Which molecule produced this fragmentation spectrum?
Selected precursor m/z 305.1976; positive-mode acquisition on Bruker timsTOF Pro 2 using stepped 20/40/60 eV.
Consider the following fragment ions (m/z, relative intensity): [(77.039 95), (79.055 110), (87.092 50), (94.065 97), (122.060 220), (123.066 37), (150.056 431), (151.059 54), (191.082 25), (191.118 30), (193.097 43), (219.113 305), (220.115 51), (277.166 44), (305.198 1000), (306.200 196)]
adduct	[M+H]+
formula	C16H24N4O2
smiles	CCc1cc(C(=O)N2CCC(N3CCNCC3)C2)cc(=O)[nH]1
